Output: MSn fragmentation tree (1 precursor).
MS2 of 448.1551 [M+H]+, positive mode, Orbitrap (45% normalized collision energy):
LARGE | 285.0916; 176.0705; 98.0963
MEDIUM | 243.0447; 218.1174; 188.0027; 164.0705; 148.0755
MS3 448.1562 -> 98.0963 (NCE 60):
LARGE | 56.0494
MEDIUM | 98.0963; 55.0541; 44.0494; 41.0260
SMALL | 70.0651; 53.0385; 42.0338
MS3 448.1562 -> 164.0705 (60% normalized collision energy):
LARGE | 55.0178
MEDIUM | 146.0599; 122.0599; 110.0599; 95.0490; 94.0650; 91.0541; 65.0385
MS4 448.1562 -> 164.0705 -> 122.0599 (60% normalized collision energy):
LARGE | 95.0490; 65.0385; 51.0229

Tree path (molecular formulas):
C23H28Cl2N3O2+ -(C17H16Cl2N2O2)-> C6H12N+
C23H28Cl2N3O2+ -(C14H18Cl2N2)-> C9H10NO2+ -(C2H2O)-> C7H8NO+
1. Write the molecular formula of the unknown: C23H27Cl2N3O2
2. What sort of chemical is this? Organoheterocyclic compounds > Diazinanes > Piperazines
3. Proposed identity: Aripiprazole
4. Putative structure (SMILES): O=C1CCc2ccc(OCCCCN3CCN(c4cccc(Cl)c4Cl)CC3)cc2N1
